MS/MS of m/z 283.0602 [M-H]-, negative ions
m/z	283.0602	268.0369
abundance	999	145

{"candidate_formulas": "C7H11F3N6OS (+2.7 ppm), C16H12O5 (-3.5 ppm), C8H14ClFN4O4 (-4.5 ppm); 23 CHNOPSFCl formulas within 5 ppm", "formula": "C16H12O5", "precursor_ion": "C16H11O5-", "fragments": "268.0369 C15H8O5-", "class": "Phenylpropanoids and polyketides > Flavonoids > O-methylated flavonoids", "np_class": "Shikimates and Phenylpropanoids > Flavonoids", "groups": "phenol, methoxy, benzene ring", "smiles": "COc1ccc(-c2cc(=O)c3c(O)cc(O)cc3o2)cc1", "name": "acacetin", "instrument": "Orbitrap ID-X", "collision_energy": "20% (normalized)"}
